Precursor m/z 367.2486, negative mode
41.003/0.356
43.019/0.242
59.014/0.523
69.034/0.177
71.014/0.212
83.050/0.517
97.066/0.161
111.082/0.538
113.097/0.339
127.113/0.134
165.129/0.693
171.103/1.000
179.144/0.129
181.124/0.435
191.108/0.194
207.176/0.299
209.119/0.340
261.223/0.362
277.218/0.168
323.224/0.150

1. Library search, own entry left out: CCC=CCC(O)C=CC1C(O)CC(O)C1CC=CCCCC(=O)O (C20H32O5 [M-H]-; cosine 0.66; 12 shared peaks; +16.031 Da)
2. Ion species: [M-H]-
3. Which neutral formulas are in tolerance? C21H36O5 (-1.1 ppm), C15H37N4O4P (+1.7 ppm), C12H30F2N10O (-3.6 ppm); 13 CHNOPSFCl formulas within 5 ppm
4. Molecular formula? C21H36O5
5. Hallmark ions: 59.014 = acetate or sugar cross-ring ion
6. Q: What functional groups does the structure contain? carboxylic acid; alcohol
7. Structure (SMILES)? CCCCCC(C)(O)C=CC1C(O)CC(O)C1CC=CCCCC(=O)O
8. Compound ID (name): Carboprost
9. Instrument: Orbitrap ID-X
10. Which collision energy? 45% (normalized)
